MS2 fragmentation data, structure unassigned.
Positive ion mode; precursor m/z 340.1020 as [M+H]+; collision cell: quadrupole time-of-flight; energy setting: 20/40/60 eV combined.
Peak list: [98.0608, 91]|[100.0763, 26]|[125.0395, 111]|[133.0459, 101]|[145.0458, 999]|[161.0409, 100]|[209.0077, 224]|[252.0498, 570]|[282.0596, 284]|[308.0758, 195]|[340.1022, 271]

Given [M+H]+, one obtains M = 340.1020 - 1.0073 = 339.0947 Da.
Formula: C16H18FNO4S, +2.0 ppm, RDBE 8 (one of 75 candidates at 10 ppm).
Formulas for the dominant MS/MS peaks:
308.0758 C15H15FNO3S+, loss of methanol (CH4O)
282.0596 C13H13FNO3S+, loss of C3H6O
252.0498 C12H11FNO2S+, loss of C4H8O2
209.0077 C10H6FO2S+, loss of C6H13NO2
145.0458 C10H6F+, loss of C6H13NO4S
Annotation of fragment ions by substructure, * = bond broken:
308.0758 *CC1CN(S(=O)(=O)c2ccc3ccccc3c2F)CCO1
282.0596 *CN(CCO*)S(=O)(=O)c1ccc2ccccc2c1F
209.0077 *S(=O)(=O)c1ccc2ccccc2c1F
145.0458 *c1ccc2ccccc2c1F
Our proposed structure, COCC1CN(S(=O)(=O)c2ccc3ccccc3c2F)CCO1, matches the formula C16H18FNO4S.
